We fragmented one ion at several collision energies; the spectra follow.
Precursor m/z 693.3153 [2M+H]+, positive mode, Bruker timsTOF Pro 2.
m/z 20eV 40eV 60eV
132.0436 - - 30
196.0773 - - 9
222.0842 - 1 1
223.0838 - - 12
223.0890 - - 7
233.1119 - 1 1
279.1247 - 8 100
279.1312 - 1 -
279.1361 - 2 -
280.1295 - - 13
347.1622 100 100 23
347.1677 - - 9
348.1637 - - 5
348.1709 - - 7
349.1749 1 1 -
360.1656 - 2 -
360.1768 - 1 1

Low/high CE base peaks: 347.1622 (C19H19N6O+) / 279.1247 (C16H15N4O+).
- For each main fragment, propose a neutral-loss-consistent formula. 347.1622 C19H19N6O+; 279.1247 C16H15N4O+; 132.0436 C8H6NO+
- From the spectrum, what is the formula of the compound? C19H18N6O
- Propose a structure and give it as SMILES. O=C(Nc1cccc(Cn2ccnc2)c1)c1ccc2c(c1)nnn2CC
